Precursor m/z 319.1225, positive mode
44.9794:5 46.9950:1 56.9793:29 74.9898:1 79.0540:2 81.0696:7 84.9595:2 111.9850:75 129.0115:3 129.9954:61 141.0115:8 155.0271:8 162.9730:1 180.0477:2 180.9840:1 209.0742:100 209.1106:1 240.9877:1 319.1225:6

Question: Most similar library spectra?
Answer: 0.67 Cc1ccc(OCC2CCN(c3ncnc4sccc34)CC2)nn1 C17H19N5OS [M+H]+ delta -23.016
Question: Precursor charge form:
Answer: [M+H]+
Question: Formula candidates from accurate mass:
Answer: C9H17F3N4O5 (+0.4 ppm), C15H18N4O2S (+0.6 ppm), C10H18F4N4OS (+4.6 ppm); 28 CHNOPSFCl formulas within 5 ppm
Question: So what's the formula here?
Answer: C15H18N4O2S
Question: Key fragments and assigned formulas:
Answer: 209.0742 C10H13N2OS+; 155.0271 C6H7N2OS+; 141.0115 C5H5N2OS+; 111.9850 C4H2NOS+; 81.0696 C6H9+
Question: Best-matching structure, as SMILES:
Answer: Cc1cnc(OCC2CCCN(C(=O)c3cscn3)C2)nc1
Question: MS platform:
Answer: Orbitrap ID-X, MSn scans merged into one pseudo-MS2
Question: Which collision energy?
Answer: NCE 15/20/40/60 merged
